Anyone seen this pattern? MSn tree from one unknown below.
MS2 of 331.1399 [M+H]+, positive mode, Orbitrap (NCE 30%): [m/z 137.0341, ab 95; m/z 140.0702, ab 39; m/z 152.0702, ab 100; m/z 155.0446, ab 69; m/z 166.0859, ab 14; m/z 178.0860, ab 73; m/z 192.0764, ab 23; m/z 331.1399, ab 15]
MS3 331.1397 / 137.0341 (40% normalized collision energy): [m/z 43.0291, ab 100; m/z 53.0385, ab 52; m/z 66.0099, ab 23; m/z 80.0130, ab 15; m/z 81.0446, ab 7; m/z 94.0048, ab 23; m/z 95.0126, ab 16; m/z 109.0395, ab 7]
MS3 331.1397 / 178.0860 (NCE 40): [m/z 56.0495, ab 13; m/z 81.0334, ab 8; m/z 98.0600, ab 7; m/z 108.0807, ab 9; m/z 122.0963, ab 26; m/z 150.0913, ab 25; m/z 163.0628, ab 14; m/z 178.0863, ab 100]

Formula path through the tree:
C16H19N4O4+, minus C10H14N2O2 gives C6H5N2O2+
C16H19N4O4+, minus C6H7N3O2 gives C10H12NO2+
Formula	C16H18N4O4
Smiles	Cc1cc(OC2CN(C(=O)c3ccc(=O)n(C)n3)C2)cc(=O)n1C
